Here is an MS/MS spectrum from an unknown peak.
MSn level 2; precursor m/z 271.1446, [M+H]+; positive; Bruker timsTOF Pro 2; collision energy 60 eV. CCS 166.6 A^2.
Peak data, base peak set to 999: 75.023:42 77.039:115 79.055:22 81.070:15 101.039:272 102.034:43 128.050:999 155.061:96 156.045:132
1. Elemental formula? C16H18N2O2
2. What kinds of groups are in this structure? amide, alcohol, benzene ring, pyridine
3. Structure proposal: O=C(NC1CCC(O)CC1)c1cccc2cccnc12
4. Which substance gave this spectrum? N-(4-hydroxycyclohexyl)quinoline-8-carboxamide
